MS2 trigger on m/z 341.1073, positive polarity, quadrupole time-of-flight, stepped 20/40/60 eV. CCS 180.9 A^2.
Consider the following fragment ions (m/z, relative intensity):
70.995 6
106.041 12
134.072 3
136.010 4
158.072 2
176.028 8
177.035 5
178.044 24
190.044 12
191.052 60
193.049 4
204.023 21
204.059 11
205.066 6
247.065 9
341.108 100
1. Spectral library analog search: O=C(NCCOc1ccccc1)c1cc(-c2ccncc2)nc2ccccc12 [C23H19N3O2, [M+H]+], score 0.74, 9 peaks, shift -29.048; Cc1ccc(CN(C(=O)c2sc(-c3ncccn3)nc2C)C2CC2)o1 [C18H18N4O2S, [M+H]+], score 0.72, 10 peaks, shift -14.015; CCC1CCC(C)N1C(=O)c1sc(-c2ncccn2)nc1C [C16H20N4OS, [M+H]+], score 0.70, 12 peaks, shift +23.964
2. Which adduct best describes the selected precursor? [M+H]+
3. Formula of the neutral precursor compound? C17H16N4O2S
4. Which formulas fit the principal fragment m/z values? 247.065 C11H11N4OS+, 204.023 C9H6N3OS+, 178.044 C8H8N3S+
5. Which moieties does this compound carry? amide, benzene ring, thiazole, pyrimidine
6. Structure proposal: Cc1nc(-c2ncccn2)sc1C(=O)NCCOc1ccccc1
7. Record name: 4-methyl-N-(2-phenoxyethyl)-2-(pyrimidin-2-yl)-1,3-thiazole-5-carboxamide
